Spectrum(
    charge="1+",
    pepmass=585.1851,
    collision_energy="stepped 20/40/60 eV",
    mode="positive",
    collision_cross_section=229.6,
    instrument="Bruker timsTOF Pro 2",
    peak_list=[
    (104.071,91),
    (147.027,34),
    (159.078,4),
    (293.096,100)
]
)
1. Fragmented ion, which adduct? [2M+H]+
2. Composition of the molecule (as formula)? C14H16N2O3S
3. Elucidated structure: O=C(NCc1cc2ccccc2s1)NC1COCC1O
